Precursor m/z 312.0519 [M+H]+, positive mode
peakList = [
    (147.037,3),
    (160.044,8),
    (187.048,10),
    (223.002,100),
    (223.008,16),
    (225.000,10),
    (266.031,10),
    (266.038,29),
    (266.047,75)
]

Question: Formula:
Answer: C11H12F3NO4S
Question: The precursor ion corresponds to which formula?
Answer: C11H13F3NO4S+
Question: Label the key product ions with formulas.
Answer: 266.047 C10H11F3NO2S+; 223.008 C10H7O4S+
Question: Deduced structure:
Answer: CC(NS(=O)(=O)c1ccc(CC(F)(F)F)cc1)C(=O)O
Question: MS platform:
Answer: Bruker timsTOF Pro 2
Question: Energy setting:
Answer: 20 eV
Question: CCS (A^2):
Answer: 162.0
